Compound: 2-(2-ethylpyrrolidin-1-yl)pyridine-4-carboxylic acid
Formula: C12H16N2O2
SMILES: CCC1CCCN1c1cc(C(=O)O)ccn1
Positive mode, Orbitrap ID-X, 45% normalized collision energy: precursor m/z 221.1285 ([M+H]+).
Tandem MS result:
<peaks>
    221.1283|0.08 "C12H17N2O2+"
    151.0498|1.00 "C7H7N2O2+"
    139.0499|0.16 "C6H7N2O2+"
    83.0852|0.03 "C6H11+"
    55.0540|0.68 "C4H7+"
</peaks>
